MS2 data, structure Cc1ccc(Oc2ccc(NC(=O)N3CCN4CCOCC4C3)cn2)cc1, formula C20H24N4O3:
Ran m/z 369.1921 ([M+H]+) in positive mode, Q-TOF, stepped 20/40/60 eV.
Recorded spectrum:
+++ 30-100%	227.0829 [C13H11N2O2+]
++ 5-30%	91.0546 [C7H7+]	143.1188 [C7H15N2O+]
+ 0-5%	119.0245 [C6H3N2O+]	137.0355 [C6H5N2O2+]	369.1928 [C20H25N4O3+]
